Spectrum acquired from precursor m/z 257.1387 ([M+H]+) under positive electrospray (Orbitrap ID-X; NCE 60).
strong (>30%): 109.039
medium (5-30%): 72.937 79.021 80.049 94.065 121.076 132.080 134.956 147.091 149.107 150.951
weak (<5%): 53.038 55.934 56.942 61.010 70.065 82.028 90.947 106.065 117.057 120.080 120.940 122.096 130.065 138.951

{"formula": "C14H16N4O", "groups": "amide, pyridine, pyrrolidine, pyrazole", "smiles": "Cc1[nH]ncc1C(=O)N1CCCC1c1cccnc1"}
